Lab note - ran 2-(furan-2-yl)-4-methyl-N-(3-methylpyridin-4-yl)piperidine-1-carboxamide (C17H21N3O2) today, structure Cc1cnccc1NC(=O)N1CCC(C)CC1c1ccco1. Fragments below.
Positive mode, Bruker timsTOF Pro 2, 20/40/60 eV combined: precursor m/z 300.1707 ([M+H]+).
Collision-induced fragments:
135.0559   100% [C7H7N2O+]
166.1229   35% [C10H16NO+]
300.1712   35% [C17H22N3O2+]
81.0338   16% [C5H5O+]
109.0765   13% [C6H9N2+]
149.0965   12% [C10H13O+]
192.1023   6% [C11H14NO2+]
110.0602   4% [C6H8NO+]
CCS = 172.2
